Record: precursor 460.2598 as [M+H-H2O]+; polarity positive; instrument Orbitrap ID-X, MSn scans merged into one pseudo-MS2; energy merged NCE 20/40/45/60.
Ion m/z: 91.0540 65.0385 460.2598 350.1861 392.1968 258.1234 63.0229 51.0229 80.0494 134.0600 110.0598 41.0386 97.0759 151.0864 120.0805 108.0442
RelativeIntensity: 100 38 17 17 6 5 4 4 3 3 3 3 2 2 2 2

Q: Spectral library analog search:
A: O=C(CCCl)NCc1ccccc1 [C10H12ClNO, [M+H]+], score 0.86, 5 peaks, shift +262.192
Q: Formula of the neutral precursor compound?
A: C28H35N3O4
Q: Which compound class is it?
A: Benzoic acids and derivatives
Q: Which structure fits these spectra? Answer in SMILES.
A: COc1ccc(C(=O)N(C2CCCC2)C2(C(=O)NCc3ccccc3)CCN(C(C)=O)CC2)cc1
Q: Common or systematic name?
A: 1-ACETYL-N-BENZYL-4-(N-CYCLOPENTYL4-METHOXYBENZAMIDO)PIPERIDINE-4-CARBOXAMIDE
